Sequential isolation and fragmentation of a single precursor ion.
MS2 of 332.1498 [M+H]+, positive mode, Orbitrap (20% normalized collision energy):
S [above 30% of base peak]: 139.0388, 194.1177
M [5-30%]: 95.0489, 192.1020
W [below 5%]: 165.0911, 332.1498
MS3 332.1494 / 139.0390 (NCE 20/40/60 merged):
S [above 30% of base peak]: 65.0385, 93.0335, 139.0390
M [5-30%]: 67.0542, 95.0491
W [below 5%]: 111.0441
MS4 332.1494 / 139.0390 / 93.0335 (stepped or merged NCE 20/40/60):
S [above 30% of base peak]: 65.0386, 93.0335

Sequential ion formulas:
C18H22NO5+, minus C11H15NO2 gives C7H7O3+, minus CH2O2 gives C6H5O+
- Which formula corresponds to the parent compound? C18H21NO5
- Write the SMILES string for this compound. COc1cc2c(cc1OC)CN(C(C)c1ccc(C(=O)O)o1)CC2
